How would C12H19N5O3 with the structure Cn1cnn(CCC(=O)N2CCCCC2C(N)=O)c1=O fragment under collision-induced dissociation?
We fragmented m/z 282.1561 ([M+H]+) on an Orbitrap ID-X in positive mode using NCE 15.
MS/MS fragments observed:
++ [5–30 %]: 138.0912. +++ [> 30 %]: 154.0609 166.0860 237.1343 265.1291.
